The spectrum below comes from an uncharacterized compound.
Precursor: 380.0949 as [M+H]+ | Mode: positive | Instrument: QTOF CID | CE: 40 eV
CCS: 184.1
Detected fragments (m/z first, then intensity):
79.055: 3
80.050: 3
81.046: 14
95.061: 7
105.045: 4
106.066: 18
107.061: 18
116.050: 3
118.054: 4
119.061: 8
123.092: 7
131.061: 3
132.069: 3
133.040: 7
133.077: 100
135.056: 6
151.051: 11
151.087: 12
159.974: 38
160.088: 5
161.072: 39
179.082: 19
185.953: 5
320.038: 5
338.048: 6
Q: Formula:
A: C16H18ClN5O2S
Q: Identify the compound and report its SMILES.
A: c1(Cl)scnc1-c1noc(C2CCCOC2c2ccnn2C(C)C)n1
